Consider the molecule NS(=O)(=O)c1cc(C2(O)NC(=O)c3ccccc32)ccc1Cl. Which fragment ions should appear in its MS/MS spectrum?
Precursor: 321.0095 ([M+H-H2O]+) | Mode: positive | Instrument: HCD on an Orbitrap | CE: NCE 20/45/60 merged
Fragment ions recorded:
177.0573  100 C13H7N+
194.0600  14 C13H8NO+
206.0599  19 C14H8NO+
212.0260  13 C13H7ClN+
230.0366  11 C13H9ClNO+
240.0207  41 C14H7ClNO+
321.0092  74 C14H10ClN2O3S+
